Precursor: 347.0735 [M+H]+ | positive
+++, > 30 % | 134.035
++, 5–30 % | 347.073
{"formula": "C16H15ClN4OS", "precursor_ion": "C16H16ClN4OS+", "fragments": "134.035 C6H4N3O+", "smiles": "c12cc(Cl)ccc1SCC(C)CN2C(=O)c1cnn(C)c1C#N", "instrument": "Bruker timsTOF Pro 2", "collision_energy": "20 eV", "ccs": "177.1"}
